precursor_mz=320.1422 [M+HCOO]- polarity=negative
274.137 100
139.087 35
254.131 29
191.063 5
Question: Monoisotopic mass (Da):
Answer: 275.1445
Question: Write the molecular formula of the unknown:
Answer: C12H19F2N3O2
Question: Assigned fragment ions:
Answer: 274.137 C12H18F2N3O2-, 254.131 C12H17FN3O2-, 139.087 C7H11N2O-
Question: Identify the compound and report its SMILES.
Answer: CC(F)(F)CCNC(=O)N1CCN(C2CC2)C(=O)C1
Question: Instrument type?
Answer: Bruker timsTOF Pro 2
Question: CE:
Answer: 20 eV
Question: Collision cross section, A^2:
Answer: 184.3
